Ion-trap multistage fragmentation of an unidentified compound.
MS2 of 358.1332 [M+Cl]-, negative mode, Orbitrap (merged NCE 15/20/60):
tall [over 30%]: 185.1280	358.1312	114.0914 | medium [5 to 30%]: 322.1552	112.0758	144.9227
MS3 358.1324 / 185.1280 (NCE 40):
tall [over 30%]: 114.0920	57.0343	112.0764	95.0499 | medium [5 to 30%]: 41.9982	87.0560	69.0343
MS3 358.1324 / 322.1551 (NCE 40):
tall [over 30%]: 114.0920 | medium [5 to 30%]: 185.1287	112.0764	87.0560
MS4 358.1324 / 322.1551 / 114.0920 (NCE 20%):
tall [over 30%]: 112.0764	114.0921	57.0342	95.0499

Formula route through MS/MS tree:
C16H22ClFN3O3-, minus ClH gives C16H21FN3O3-, minus C10H9FN2O2 gives C6H12NO-
{"formula": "C16H22FN3O3", "smiles": "N(C(=O)OC1CCCC(NC(=O)NCC)C1)c1ccc(F)cc1", "name": "3-(3-Ethylureido)cyclohexyl (4-fluorophenyl)carbamate"}
